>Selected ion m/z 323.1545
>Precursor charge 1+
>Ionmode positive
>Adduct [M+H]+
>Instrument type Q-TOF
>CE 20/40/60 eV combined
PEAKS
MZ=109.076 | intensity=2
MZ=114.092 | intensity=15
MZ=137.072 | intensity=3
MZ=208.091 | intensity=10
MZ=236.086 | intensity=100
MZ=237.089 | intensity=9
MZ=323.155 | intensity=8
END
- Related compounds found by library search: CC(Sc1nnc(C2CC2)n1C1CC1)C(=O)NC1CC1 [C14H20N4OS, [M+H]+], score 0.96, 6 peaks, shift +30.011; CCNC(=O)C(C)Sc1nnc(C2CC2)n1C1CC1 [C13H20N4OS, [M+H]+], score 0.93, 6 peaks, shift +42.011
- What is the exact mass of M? 322.1463
- what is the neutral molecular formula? C15H22N4O2S
- Neutral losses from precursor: C4H9NO (morpholine) to 236.086
- What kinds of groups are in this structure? amide, thioether, morpholine
- Which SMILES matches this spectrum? CC(Sc1nnc(C2CC2)n1C1CC1)C(=O)N1CCOCC1
